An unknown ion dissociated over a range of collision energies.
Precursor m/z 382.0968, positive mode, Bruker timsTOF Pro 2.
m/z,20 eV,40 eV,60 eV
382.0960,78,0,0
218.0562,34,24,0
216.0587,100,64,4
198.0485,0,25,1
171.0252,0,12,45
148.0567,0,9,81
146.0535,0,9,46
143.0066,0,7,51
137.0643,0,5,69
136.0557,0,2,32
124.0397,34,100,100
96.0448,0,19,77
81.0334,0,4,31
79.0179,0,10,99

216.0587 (C10H12ClFNO+) dominates at low energy and 124.0397 (C6H6NO2+) at high energy.
{"adduct": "[M+H]+", "fragments": "216.0587 C10H12ClFNO+, 198.0485 C10H10ClFN+, 148.0567 C9H7FN+, 143.0066 C7H5ClF+, 137.0643 C8H8FN+, 136.0557 C8H7FN+, 124.0397 C6H6NO2+, 96.0448 C5H6NO+", "formula": "C17H17ClFN3O4", "smiles": "NC(=O)c1ccc(CNC(=O)N2CCOC(c3ccc(F)c(Cl)c3)C2)o1"}
